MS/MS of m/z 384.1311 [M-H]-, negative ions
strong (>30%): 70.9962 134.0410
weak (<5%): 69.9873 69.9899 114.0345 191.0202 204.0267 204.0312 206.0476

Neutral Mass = 385.1373
Formula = C19H20FN5OS
Smiles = Cc1nc(Cc2ccc(F)cc2)sc1C(=O)NCc1ccnc(N(C)C)n1
Name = N-{[2-(dimethylamino)pyrimidin-4-yl]methyl}-2-[(4-fluorophenyl)methyl]-4-methyl-1,3-thiazole-5-carboxamide
Instrument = Bruker timsTOF Pro 2
Collision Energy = 60 eV
Ccs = 205.7
